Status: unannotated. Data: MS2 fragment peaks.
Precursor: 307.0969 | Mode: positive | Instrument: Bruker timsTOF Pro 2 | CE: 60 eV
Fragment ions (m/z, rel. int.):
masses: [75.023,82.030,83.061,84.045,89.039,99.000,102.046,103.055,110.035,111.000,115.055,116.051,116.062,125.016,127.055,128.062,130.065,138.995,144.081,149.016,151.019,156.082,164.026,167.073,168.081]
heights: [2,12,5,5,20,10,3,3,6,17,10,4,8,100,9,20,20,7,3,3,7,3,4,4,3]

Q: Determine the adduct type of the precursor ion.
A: [M+H]+
Q: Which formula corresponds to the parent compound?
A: C14H15ClN4O2
Q: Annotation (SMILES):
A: C(=O)(c1cn(C)nn1)N1CCC(O)C1c1ccc(Cl)cc1
